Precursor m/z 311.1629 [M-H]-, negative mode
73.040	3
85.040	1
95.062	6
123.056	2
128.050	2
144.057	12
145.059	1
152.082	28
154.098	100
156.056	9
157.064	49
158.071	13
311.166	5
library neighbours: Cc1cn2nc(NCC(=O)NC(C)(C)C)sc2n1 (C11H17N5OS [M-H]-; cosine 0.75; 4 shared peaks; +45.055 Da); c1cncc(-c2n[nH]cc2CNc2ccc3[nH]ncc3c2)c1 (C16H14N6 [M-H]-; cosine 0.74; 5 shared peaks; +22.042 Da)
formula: C16H20N6O
fragments: 158.071 C9H8N3-; 156.056 C9H6N3-; 154.098 C7H12N3O-; 152.082 C7H10N3O-; 144.057 C8H6N3-
groups: tertiary amine; urea; pyridine; piperidine; pyrazole
smiles: CN1C(=O)NC2CN(Cc3c[nH]nc3-c3cccnc3)CCC21
instrument: Bruker timsTOF Pro 2
collision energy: 40 eV
ccs: 178.9
